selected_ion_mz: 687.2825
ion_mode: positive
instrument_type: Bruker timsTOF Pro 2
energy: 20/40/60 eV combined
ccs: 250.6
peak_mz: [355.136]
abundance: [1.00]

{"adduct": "[2M+Na]+", "formula": "C14H19F3N4O2"}
